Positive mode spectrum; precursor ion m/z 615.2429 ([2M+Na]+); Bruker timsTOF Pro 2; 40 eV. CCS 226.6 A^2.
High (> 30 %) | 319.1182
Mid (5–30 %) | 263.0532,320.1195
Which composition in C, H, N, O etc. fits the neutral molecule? C16H16N4O2. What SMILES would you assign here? CC(C)COc1ncccc1-c1nc(-c2ccccn2)no1.
